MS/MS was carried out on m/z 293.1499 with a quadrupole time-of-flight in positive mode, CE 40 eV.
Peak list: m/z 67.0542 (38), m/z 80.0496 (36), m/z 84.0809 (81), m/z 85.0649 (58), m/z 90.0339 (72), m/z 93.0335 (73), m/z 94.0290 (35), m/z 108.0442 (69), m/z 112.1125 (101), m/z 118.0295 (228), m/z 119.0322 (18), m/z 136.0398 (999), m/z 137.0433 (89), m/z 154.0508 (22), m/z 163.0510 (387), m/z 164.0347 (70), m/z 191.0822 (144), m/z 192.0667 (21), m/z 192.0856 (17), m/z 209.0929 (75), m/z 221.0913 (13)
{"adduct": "[M+H]+", "neutral_mass": "292.1423", "precursor_ion": "C15H21N2O4+", "fragments": "209.0929 C10H13N2O3+; 191.0822 C10H11N2O2+; 163.0510 C8H7N2O2+; 136.0398 C7H6NO2+; 118.0295 C7H4NO+; 112.1125 C7H14N+; 93.0335 C6H5O+; 84.0809 C5H10N+", "formula": "C15H20N2O4", "rdbe": "7", "groups": "carboxylic acid, amide, pyridine", "smiles": "CCN(CC1CCCO1)C(=O)c1ccc(C(=O)O)c(C)n1"}
